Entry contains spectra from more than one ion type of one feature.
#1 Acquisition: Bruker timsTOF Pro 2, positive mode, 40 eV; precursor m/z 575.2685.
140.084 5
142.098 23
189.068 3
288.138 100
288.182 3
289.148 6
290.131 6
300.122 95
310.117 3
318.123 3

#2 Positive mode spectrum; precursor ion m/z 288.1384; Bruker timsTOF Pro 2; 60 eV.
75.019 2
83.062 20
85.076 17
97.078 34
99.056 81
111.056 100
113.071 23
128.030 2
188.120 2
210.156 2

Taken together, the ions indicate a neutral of 287.1306 from 575.2685 as [2M+H]+, 287.1311 from 288.1384 as [M+H]+.
{"formula": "C12H21N3O3S", "fragments": "from the [M+H]+ precursor, 113.071 C5H9N2O+; 111.056 C5H7N2O+; 99.056 C4H7N2O+; 97.078 C5H9N2+; 83.062 C4H7N2+", "smiles": "CC1CC(CS(=O)(=O)N2CCN3C(=O)NCC3C2)C1"}
